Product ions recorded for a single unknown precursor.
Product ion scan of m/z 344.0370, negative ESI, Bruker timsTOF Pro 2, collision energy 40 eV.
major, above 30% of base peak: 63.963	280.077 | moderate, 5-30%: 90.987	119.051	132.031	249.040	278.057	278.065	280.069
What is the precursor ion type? [M-H]-. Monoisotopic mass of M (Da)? 345.0438. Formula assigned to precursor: C14H15ClNO5S-. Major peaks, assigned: 280.077 C14H15ClNO3-, 280.069 C13H14NO4S-, 119.051 C8H7O-, 90.987 C2H3O2S-, 63.963 O2S-. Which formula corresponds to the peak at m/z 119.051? C8H7O-. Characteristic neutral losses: O2S (sulfur dioxide) to 280.077. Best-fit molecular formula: C14H16ClNO5S. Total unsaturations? 7. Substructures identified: amide, sulfone, benzene ring, aryl chloride. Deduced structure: O=C(NCC1CCS(=O)(=O)C1)c1cc(Cl)c2c(c1)OCCO2.
